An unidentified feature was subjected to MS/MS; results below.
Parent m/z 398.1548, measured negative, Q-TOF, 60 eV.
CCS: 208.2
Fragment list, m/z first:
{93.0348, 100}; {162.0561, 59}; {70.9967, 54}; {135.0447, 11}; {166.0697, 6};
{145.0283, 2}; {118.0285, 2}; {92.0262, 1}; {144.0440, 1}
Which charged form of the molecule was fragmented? [M-H]-. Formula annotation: C21H25N3O3S. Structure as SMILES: Cc1nc(C2CCCC2)sc1C(=O)N1CCN(C(=O)c2ccccc2O)CC1. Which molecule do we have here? 2-[4-(2-cyclopentyl-4-methyl-1,3-thiazole-5-carbonyl)piperazine-1-carbonyl]phenol.
